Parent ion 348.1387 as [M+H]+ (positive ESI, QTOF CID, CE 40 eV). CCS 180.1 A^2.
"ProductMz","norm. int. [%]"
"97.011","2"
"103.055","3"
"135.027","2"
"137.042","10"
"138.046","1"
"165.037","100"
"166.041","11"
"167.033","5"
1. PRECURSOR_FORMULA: C17H22N3O3S+
2. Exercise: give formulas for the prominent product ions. 165.037 C9H9OS+, 137.042 C8H9S+
3. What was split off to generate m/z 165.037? C8H13N3O2
4. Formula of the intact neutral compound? C17H21N3O3S
5. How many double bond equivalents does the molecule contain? 9
6. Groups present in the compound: amide, methoxy, pyrrolidine, thiophene
7. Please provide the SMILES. C1C(OC)CN(C(=O)c2csc3c2CCCC3)C1c1nc(C)no1
